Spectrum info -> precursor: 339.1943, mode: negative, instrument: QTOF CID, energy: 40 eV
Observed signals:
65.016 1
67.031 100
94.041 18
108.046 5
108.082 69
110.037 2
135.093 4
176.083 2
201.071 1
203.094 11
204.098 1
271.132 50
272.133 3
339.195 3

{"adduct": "[M-H]-", "formula": "C18H24N6O", "name": "1-cyclopentyl-N-{[1-(pyridazin-3-yl)pyrrolidin-2-yl]methyl}-1H-pyrazole-5-carboxamide", "smiles": "O=C(NCC1CCCN1c1cccnn1)c1ccnn1C1CCCC1"}
